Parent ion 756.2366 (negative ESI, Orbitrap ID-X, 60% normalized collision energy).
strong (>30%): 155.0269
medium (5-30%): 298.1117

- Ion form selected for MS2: [M+HCOO]-
- Which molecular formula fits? C39H39Cl2N5O4
- In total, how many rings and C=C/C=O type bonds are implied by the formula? 22
- Chemical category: Indolecarboxylic acids and derivatives
- Give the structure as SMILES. Cc1c(-c2c(Cl)ccc3c(CCCOc4cc(C)c(Cl)c(C)c4)c4n(c23)C(C)CN(c2cn(C)c3ccc(C(=O)O)cc23)C4=O)c(C)nn1C
